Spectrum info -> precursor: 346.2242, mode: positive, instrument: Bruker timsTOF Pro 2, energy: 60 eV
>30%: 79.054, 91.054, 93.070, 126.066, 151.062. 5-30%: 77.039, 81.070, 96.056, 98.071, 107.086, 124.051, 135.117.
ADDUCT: [M+H]+
PRECURSOR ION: C18H28N5O2+
FORMULA: C18H27N5O2
SMILES: CN(Cc1nnc2c(=O)n(C)ccn12)C(=O)CCCC1CCCCC1
NAME: 4-cyclohexyl-N-methyl-N-({7-methyl-8-oxo-7H,8H-[1,2,4]triazolo[4,3-a]pyrazin-3-yl}methyl)butanamide
